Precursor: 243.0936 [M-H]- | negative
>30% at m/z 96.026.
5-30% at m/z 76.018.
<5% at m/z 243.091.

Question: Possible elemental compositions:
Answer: C14H13FN2O (-1.3 ppm), C6H15ClF2N6 (-2.5 ppm), C16H17Cl (-4.1 ppm), C13H18ClFO (-8.8 ppm); 13 CHNOPSFCl formulas within 10 ppm
Question: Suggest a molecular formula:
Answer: C14H13FN2O
Question: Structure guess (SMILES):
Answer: CCc1ccc(NC(=O)c2ccncc2F)cc1
Question: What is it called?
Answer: N-(4-ethylphenyl)-3-fluoropyridine-4-carboxamide
Question: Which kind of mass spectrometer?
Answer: Bruker timsTOF Pro 2
Question: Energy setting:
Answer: stepped 20/40/60 eV
Question: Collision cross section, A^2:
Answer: 157.7
